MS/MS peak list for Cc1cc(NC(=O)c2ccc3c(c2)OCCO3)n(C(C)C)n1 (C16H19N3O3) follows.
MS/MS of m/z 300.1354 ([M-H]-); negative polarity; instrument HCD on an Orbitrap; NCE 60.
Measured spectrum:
69.0340 | 35; 81.0339 | 21; 81.0453 | 41; 97.0288 | 19; 105.0214 | 100; 107.0132 | 40; 122.0352 | 64; 158.0718 | 18; 186.0669 | 13; 230.0559 | 37; 258.0869 | 16
